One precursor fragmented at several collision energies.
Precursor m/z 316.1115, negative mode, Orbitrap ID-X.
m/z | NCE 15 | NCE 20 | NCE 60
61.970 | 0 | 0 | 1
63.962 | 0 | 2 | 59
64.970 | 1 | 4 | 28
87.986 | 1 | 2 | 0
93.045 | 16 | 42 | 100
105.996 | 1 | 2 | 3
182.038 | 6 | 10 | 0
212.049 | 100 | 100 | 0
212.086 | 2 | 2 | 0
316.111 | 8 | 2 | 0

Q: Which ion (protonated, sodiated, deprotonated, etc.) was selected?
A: [M-H]-
Q: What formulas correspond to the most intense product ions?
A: 93.045 C5H5N2-, 64.970 HO2S-, 63.962 O2S-
Q: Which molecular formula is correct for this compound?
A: C16H19N3O2S
Q: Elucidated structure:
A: O=S(=O)(CCc1ccccc1)NC1CN(c2ccccn2)C1
